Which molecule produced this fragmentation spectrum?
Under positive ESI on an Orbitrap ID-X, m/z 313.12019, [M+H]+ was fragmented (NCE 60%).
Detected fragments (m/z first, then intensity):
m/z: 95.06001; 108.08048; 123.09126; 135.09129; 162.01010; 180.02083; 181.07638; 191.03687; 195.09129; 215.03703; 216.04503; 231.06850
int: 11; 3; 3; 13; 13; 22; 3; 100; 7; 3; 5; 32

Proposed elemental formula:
C17H17ClN4
Compound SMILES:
Cc1cnn(CC2CN(c3ccc4cc(Cl)ccc4n3)C2)c1
